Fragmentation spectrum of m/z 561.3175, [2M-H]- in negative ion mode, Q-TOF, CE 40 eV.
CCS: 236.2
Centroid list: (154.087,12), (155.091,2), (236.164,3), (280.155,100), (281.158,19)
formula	C15H23NO4
fragments	280.155 C15H22NO4-; 154.087 C8H12NO2-
smiles	O=C(O)C1CC12CCN(C(=O)CCC1CCCO1)CC2
